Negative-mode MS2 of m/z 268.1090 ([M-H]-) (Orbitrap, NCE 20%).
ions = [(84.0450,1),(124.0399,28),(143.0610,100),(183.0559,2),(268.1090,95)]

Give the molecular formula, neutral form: C15H15N3O2
Write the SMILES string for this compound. O=C(CNC(=O)C1CC1)Nc1cccc2ncccc12
